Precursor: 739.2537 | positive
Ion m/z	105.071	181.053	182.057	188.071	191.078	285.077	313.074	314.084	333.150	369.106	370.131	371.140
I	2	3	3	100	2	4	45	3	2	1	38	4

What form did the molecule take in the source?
[2M+H]+
Write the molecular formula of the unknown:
C20H20ClN3O2
Identify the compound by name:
3-(7-chloro-4-methyl-1,2,3,4-tetrahydroquinoxaline-1-carbonyl)-N-cyclopropylbenzamide
In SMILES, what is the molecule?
CN1CCN(C(=O)c2cccc(C(=O)NC3CC3)c2)c2cc(Cl)ccc21
Instrument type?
Bruker timsTOF Pro 2
Energy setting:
40 eV
Collision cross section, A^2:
255.3
